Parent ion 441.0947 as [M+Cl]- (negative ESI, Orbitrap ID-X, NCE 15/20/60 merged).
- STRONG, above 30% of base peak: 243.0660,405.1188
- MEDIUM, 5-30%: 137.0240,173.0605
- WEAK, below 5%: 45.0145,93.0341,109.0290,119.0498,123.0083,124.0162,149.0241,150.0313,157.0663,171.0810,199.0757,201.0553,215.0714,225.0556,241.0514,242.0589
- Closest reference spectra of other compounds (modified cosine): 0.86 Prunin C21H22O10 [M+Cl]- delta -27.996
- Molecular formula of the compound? C20H22O9
- Which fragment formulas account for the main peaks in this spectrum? 405.1188 C20H21O9-, 243.0660 C14H11O4-, 225.0556 C14H9O3-, 215.0714 C13H11O3-, 149.0241 C8H5O3-, 137.0240 C7H5O3-, 93.0341 C6H5O-
- Structure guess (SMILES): OCC1OC(Oc2c(O)cc(O)cc2C=Cc2ccc(O)cc2)C(O)C(O)C1O
- Annotated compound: tetrahydroxyl diphenylethylene-2-o-glucoside
